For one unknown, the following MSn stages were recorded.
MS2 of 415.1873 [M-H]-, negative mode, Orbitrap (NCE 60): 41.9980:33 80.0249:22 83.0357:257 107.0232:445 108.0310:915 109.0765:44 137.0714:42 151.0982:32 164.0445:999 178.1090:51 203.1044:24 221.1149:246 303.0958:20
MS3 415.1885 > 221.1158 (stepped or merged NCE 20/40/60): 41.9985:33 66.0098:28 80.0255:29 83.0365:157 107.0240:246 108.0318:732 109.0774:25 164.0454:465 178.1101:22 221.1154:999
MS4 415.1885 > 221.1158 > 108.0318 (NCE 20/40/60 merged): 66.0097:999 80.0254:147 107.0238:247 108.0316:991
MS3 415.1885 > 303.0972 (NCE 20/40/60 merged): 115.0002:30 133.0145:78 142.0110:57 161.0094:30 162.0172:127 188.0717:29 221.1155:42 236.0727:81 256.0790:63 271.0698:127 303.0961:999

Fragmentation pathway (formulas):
C23H23N6O2- -(C14H10O)-> C9H13N6O- -(C6H11NO)-> C3H2N5-
Give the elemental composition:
C23H24N6O2
Structural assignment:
CC(C)CC(NC(=O)Cc1ccc(-c2ccccc2)cc1)c1nc(-c2ncn[nH]2)no1
